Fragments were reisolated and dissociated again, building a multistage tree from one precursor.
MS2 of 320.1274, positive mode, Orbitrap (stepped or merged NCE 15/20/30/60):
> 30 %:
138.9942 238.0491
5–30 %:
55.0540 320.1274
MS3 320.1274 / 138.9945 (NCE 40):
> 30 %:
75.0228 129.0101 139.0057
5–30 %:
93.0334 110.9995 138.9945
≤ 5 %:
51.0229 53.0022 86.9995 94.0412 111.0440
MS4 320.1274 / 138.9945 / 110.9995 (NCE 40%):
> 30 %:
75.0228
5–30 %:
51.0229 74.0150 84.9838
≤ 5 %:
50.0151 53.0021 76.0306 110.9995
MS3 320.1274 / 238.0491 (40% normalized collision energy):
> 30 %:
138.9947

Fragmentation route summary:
C15H19ClN5O+, minus C8H15N5 gives C7H4ClO+, minus CO gives C6H4Cl+
C15H19ClN5O+, minus C6H10 gives C9H9ClN5O+
- Which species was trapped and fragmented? [M+H]+
- Best-fit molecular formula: C15H18ClN5O
- 2D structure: O=C(NCc1nnnn1C1CCCCC1)c1ccccc1Cl
